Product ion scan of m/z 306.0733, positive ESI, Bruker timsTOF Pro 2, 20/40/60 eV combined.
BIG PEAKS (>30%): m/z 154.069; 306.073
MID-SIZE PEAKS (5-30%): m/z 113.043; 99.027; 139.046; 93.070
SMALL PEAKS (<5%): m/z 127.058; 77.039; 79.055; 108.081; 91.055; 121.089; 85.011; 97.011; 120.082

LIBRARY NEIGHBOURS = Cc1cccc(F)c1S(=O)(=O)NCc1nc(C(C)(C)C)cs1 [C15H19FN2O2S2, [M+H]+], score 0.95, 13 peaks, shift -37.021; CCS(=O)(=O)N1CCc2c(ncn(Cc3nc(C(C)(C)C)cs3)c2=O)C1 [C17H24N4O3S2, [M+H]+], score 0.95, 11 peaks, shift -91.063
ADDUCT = [M+H]+
NEUTRAL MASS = 305.0657
CANDIDATE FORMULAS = C14H15N3OS2 (+1.2 ppm), C13H17ClFNO2S (+2.5 ppm), C11H13F2N3O3S (+4.8 ppm), C12H6F3N7 (+7.7 ppm); 61 CHNOPSFCl formulas within 10 ppm
FORMULA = C14H15N3OS2
SMILES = c1(C(C)(C)C)csc(Cn2cnc3sccc3c2=O)n1
